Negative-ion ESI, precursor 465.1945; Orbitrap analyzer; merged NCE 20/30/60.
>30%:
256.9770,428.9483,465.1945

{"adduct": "[M+Cl]-", "formula": "C27H30N2O3", "smiles": "O=C(NCC(O)(c1ccccc1)C1CCOCC1)NC(c1ccccc1)c1ccccc1"}
